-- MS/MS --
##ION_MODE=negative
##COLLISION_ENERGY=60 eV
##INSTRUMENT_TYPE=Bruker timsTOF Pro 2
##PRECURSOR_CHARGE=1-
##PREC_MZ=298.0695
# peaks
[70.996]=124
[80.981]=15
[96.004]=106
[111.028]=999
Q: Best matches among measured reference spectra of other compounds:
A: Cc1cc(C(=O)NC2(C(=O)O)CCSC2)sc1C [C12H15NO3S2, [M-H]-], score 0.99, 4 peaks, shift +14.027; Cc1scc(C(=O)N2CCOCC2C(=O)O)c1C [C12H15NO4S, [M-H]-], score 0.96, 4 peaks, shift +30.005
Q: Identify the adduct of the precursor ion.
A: [M-H]-
Q: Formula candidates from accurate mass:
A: C10H18ClNO7 (-1.3 ppm), C12H17N3O2S2 (+1.9 ppm), C9H15F6NOS (-3.6 ppm), C11H14ClN5O3 (-5.8 ppm); 45 CHNOPSFCl formulas within 10 ppm
Q: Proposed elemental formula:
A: C12H17N3O2S2
Q: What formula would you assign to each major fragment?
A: 111.028 C6H7S-, 96.004 C5H4S-
Q: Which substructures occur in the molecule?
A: sulfonamide, thiophene, pyrazole
Q: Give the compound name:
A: 4,5-dimethyl-N-[3-(propan-2-yl)-1H-pyrazol-5-yl]thiophene-2-sulfonamide
Q: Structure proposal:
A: c1(S(=O)(=O)Nc2cc(C(C)C)n[nH]2)cc(C)c(C)s1
